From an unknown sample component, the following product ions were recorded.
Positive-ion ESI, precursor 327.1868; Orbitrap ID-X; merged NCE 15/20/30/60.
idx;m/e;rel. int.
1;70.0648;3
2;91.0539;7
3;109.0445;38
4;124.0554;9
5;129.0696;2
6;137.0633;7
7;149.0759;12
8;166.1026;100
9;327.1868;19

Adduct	[M+H]+
Formula	C20H23FN2O
Smiles	c1ccccc1CCCNC(=O)NCC1(c2ccc(F)cc2)CC1
